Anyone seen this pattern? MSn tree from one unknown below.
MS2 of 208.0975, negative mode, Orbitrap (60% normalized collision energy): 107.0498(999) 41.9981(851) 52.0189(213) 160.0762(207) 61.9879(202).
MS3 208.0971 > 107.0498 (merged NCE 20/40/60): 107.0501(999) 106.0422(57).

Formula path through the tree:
C11H14NO3- -(C4H7NO2)-> C7H7O-
1. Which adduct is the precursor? [M-H]-
2. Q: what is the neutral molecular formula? C11H15NO3
3. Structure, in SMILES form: O=C(O)C1CC=CCC1C(=O)NC1CC1
